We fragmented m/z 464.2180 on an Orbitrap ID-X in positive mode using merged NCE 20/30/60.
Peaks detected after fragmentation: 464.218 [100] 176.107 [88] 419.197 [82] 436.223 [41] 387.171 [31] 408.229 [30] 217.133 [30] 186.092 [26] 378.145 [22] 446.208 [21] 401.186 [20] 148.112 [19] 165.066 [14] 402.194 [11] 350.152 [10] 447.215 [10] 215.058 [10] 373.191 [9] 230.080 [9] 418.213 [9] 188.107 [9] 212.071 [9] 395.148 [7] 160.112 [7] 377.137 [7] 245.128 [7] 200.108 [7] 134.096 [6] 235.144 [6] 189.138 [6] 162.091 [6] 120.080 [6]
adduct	[M+H]+
neutral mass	463.2107
formula	C26H29N3O5
name	(-)-Notoamide U
smiles	CC1(C)C=Cc2c(ccc3c2[N+]([O-])=C2C3(O)CC34NC(=O)C5(CCCN5C3=O)CC4C2(C)C)O1
main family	Trichocomaceae
